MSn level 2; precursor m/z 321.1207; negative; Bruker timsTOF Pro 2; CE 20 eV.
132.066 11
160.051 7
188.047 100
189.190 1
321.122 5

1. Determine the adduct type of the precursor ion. [M-H]-
2. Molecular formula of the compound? C14H18N4O5
3. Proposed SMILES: COCCN(CC(=O)O)C(=O)Cc1c(C)[nH]c2ccnn2c1=O
